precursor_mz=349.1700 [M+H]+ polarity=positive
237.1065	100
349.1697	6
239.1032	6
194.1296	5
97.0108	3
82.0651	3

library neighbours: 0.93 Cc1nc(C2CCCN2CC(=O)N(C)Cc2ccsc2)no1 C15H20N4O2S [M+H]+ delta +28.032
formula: C17H24N4O2S
fragments: 237.1065 C12H17N2OS+; 194.1296 C10H16N3O+; 97.0108 C5H5S+
smiles: c1(C(C)C)nc(C2CCCN2CC(=O)N(C)Cc2ccsc2)no1
instrument: Bruker timsTOF Pro 2
collision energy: 20 eV
ccs: 183.9
